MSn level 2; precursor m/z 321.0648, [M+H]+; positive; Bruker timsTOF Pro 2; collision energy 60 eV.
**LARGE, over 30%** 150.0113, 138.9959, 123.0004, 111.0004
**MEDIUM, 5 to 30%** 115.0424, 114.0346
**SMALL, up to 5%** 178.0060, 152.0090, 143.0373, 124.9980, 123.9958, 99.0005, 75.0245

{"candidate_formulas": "C10H10F2N4O6 (+2.1 ppm), C15H13ClN2O4 (+3.6 ppm), C14H8N8S (-5.4 ppm); 90 CHNOPSFCl formulas within 10 ppm", "formula": "C15H13ClN2O4", "smiles": "O=C(O)C1CCN(C(=O)c2ncoc2-c2ccccc2Cl)C1"}
